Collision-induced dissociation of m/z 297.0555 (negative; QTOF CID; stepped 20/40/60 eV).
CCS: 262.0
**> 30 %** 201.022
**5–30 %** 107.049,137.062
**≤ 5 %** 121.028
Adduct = [M-H]-
Neutral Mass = 298.0623
Candidate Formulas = C12H14N2O5S (+1.5 ppm), C10H16F2N2O2S2 (+2.2 ppm), C9H12F6O4 (-4.0 ppm), C7H15ClF4N4S (-4.8 ppm), C14H12F2O5 (-8.4 ppm); 64 CHNOPSFCl formulas within 10 ppm
Formula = C12H14N2O5S
Rdbe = 7
Groups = methoxy; sulfonamide; benzene ring
Smiles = COc1cccc(S(=O)(=O)Nc2cnoc2C)c1OC
